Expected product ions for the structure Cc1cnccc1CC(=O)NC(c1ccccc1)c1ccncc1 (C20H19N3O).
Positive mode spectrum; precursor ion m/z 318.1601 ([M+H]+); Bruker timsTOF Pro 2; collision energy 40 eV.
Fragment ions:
+++ [over 30%]: 107.073 [C7H9N+], 108.081 [C7H10N+], 167.073 [C12H9N+], 168.081 [C12H10N+] | ++ [5 to 30%]: 80.050 [C5H6N+], 93.058 [C6H7N+], 106.065 [C7H8N+], 134.060 [C8H8NO+], 141.070 | + [up to 5%]: 79.055 [C6H7+], 92.050 [C6H6N+], 121.065, 133.076 [C8H9N2+], 156.082, 211.087 [C13H11N2O+], 318.160 [C20H20N3O+]
CCS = 183.6
